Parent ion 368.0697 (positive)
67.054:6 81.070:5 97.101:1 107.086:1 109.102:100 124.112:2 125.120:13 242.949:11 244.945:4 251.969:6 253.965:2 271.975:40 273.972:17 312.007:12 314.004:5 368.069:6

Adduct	[M+H-H2O]+
Formula	C15H19ClF3NO3S
Smiles	CC(C)C(O)C1(CNS(=O)(=O)c2ccc(Cl)cc2C(F)(F)F)CC1
Instrument	Bruker timsTOF Pro 2
Collision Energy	20 eV
Ccs	168.6
